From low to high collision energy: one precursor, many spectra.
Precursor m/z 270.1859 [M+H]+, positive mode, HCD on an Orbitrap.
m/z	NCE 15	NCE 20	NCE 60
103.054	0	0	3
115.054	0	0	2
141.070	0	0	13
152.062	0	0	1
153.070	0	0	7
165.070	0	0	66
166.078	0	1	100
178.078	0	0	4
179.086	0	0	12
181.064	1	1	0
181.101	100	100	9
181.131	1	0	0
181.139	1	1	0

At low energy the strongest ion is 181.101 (C14H13+), but at high energy 166.078 (C13H10+) outgrows it.
FORMULA	C18H23NO
CLASS	Benzenoids > Benzene and substituted derivatives > Diphenylmethanes
NAME	Lopac-O-3752
SMILES	Cc1ccccc1C(OCCN(C)C)c1ccccc1
